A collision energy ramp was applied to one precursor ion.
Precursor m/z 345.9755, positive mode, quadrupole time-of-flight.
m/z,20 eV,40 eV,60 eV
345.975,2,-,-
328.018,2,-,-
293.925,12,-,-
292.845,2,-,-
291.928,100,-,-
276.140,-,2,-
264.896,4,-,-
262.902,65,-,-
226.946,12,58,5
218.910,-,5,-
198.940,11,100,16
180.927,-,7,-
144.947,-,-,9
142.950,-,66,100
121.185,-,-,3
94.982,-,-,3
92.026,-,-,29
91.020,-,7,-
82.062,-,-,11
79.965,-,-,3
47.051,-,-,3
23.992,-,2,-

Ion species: [M+H]+
Main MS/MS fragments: 291.928 C8H7BrNO4S+, 262.902 C7H4BrO4S+, 92.026 C6H4O+
Neutral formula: C12H12BrNO4S
Structure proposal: O=C(O)c1ccc(S(=O)(=O)N2CC=CCC2)cc1Br
